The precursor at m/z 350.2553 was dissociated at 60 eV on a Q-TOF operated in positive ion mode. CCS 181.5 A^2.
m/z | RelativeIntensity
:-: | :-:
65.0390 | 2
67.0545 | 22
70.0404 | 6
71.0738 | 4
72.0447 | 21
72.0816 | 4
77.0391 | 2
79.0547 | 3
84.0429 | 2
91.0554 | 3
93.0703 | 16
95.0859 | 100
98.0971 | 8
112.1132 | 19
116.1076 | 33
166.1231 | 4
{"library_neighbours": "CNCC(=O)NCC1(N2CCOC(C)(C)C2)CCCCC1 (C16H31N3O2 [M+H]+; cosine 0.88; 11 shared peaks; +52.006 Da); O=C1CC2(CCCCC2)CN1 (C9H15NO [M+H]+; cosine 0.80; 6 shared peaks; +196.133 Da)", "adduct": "[M+H]+", "formula": "C18H31N5O2", "fragments": "116.1076 C6H14NO+, 112.1132 C7H14N+, 98.0971 C6H12N+, 95.0859 C7H11+, 93.0703 C7H9+, 72.0447 C3H6NO+, 70.0404 C2H4N3+, 67.0545 C5H7+", "rdbe": "6", "groups": "amide; tertiary amine; morpholine", "name": "N-{[1-(2,2-dimethylmorpholin-4-yl)cyclohexyl]methyl}-3-(1H-1,2,4-triazol-1-yl)propanamide", "smiles": "CC1(C)CN(C2(CNC(=O)CCn3cncn3)CCCCC2)CCO1"}
